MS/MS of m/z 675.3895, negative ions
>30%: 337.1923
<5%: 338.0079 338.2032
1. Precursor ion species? [2M-H]-
2. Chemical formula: C21H26N2O2
3. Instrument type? Bruker timsTOF Pro 2
4. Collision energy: 20 eV
5. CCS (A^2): 258.8
